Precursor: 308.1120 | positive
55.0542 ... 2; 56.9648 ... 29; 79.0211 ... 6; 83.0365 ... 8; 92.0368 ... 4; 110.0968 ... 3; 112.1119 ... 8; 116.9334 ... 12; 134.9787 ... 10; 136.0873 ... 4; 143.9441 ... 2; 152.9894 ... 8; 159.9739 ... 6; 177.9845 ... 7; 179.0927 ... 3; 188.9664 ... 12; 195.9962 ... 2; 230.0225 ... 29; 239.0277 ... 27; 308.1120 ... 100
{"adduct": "[M+Na]+", "neutral_mass": "285.1226", "formula": "C14H15N5O2", "smiles": "COCC1(Cc2nc(-c3cccn4ncnc34)no2)CC1", "instrument": "Orbitrap ID-X, MSn scans merged into one pseudo-MS2", "collision_energy": "merged NCE 20/30/40/60"}
